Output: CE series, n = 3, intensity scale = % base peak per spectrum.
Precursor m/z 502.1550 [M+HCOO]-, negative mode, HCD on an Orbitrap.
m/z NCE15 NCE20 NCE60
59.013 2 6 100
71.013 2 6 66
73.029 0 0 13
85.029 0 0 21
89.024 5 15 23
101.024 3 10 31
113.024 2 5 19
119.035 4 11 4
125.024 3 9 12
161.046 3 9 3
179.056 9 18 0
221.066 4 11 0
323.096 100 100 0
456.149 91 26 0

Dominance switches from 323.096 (C12H19O10-) to 59.013 (C2H3O2-) across the collision energy range.
{"formula": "C20H27NO11", "class": "Organooxygen compounds / Carbohydrates and carbohydrate conjugates", "np_class": "Amino acids and Peptides; Amino acid glycosides; Cyanogenic glycosides", "smiles": "N#CC(OC1OC(COC2OC(CO)C(O)C(O)C2O)C(O)C(O)C1O)c1ccccc1", "main_genus": "Prunus"}
